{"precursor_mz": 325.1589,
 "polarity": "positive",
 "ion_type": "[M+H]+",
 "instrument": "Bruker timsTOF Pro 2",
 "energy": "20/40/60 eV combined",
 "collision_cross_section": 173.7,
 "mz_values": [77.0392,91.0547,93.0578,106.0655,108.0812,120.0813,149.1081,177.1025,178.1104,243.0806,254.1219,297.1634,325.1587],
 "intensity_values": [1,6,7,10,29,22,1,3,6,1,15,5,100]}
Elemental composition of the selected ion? C16H25N2O3S+
Key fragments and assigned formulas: 254.1219 C13H20NO2S+, 120.0813 C8H10N+, 108.0812 C7H10N+, 106.0655 C7H8N+, 93.0578 C6H7N+
What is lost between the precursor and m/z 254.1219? C3H5NO
Telltale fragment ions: 91.0547 = benzyl/tropylium
Empirical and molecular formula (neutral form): C16H24N2O3S
IHD? 6
Which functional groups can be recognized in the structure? amide, secondary amine, benzene ring
Please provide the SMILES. CNCC(=O)Nc1cccc(CS(=O)(=O)C2CCCCC2)c1
Compound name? N-{3-[(cyclohexanesulfonyl)methyl]phenyl}-2-(methylamino)acetamide
